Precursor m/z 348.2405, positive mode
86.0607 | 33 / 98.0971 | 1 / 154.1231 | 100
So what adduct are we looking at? [M+H]+. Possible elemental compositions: C15H30FN5O3 (-0.1 ppm), C17H34ClN3O2 (-2.1 ppm), C18H29N5O2 (+3.2 ppm), C13H29F4N5O (+6.9 ppm); 12 CHNOPSFCl formulas within 10 ppm. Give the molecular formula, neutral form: C18H29N5O2. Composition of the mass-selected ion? C18H30N5O2+. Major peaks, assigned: 154.1231 C9H16NO+, 86.0607 C4H8NO+. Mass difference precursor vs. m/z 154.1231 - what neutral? C9H14N4O. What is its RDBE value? 7. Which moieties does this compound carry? amide, tertiary amine, piperidine, morpholine. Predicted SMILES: O=C(C1COCCN1C1CCCC1)N1CCC(Cn2cncn2)CC1. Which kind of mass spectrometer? Bruker timsTOF Pro 2. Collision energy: 40 eV. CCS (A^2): 181.2.
